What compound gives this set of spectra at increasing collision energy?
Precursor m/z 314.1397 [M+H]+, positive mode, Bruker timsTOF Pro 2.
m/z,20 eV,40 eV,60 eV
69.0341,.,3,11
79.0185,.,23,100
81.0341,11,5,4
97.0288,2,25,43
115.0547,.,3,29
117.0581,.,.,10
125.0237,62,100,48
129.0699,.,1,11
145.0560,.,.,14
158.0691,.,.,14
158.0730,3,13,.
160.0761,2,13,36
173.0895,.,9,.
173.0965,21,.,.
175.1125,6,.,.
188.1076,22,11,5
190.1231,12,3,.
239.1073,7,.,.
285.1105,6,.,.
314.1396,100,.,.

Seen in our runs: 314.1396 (C18H20NO4+) tops the low-energy scan, 79.0185 (C5H3O+) tops the high-energy scan.
{"fragments": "190.1231 C12H16NO+; 188.1076 C12H14NO+; 173.0965 C12H13O+; 160.0761 C10H10NO+; 158.0730 C11H10O+; 129.0699 C10H9+; 125.0237 C6H5O3+; 117.0581 C8H7N+", "formula": "C18H19NO4", "smiles": "COc1ccc2c(c1)C1(CC1)CN(Cc1ccc(C(=O)O)o1)C2"}
